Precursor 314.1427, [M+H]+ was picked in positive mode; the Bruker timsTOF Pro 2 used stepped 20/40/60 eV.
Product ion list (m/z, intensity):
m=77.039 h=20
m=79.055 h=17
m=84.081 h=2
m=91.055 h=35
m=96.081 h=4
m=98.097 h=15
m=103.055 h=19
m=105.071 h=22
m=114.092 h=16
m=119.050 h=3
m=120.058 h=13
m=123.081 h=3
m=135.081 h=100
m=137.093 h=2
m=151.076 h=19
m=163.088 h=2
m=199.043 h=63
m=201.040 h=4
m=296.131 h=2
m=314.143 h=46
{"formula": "C15H23NO4S", "groups": "alcohol; methoxy; sulfonamide; benzene ring; pyrrolidine", "smiles": "COc1cc(C)c(S(=O)(=O)N2CC(C)C(CO)C2)cc1C"}
